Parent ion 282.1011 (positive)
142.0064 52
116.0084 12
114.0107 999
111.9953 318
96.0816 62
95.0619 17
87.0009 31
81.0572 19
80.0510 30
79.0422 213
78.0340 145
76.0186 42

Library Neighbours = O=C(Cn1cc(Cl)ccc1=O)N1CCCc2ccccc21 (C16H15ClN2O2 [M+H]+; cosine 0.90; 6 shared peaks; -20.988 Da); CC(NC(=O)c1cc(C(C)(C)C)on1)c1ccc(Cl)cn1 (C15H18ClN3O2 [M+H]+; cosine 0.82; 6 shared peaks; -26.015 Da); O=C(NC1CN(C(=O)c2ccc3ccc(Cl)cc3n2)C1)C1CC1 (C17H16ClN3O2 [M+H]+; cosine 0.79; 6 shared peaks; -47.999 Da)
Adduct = [M+H]+
Formula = C13H16ClN3O2
Smiles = CC(C)CCc1noc(Cn2ccc(Cl)cc2=O)n1
Instrument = Bruker timsTOF Pro 2
Collision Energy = 60 eV
Ccs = 237.9
